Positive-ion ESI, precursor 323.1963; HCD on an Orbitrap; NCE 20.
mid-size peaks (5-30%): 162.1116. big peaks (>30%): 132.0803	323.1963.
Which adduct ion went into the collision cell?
[M+H]+
Neutral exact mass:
322.1893
Which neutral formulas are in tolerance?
C17H26N2O4 (-0.7 ppm), C10H26N8O2S (-2.9 ppm), C10H23FN8O3 (+4.1 ppm), C10H23F5N6 (-4.4 ppm); 12 CHNOPSFCl formulas within 5 ppm
Predicted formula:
C17H26N2O4
RDBE:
6
Please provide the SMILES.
COCC(O)CN(CCO)CC(O)Cn1ccc2ccccc21
Compound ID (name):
1-[(2-HYDROXY-3-METHOXYPROPYL)(2-HYDROXYETHYL)AMINO]-3-(1H-INDOL-1-YL)PROPAN-2-OL
